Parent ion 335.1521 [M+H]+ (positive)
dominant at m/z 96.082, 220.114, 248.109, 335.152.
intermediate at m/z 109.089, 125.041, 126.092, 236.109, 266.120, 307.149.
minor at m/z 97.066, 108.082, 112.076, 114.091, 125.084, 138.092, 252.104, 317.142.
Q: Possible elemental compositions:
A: C16H19FN4O3 (+2.1 ppm), C11H19F5N4O2 (+6.0 ppm), C9H24FN4O6P (+9.2 ppm); 55 CHNOPSFCl formulas within 10 ppm
Q: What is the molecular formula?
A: C16H19FN4O3
Q: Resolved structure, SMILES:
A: O=C(COc1cccc(F)c1)N1CCCC(O)(Cn2ccnn2)C1
Q: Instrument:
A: Bruker timsTOF Pro 2
Q: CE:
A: 20 eV
Q: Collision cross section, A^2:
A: 170.3
